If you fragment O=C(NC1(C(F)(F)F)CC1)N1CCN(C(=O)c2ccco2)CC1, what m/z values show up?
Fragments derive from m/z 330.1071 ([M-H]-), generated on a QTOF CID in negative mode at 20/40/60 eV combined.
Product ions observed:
high [above 30% of base peak]: [179.0825 [C9H11N2O2-]]
mid [5-30%]: [111.0563 [C5H7N2O-], 330.1071 [C14H15F3N3O3-]]
low [below 5%]: [67.0190 [C4H3O-]]
Collision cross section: 174.8
